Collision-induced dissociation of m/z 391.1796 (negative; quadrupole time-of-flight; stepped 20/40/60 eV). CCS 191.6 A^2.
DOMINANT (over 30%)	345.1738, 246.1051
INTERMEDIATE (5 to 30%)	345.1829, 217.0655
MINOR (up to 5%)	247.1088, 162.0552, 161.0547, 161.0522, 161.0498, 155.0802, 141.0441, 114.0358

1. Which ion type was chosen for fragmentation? [M+HCOO]-
2. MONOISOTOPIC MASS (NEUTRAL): 346.1805
3. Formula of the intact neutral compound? C18H23FN4O2
4. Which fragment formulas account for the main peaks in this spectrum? 345.1738 C18H22FN4O2-, 246.1051 C13H13FN3O-
5. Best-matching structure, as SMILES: CCN(CC(=O)NC(C)(C)C)C(=O)c1ccc(-n2cccn2)c(F)c1
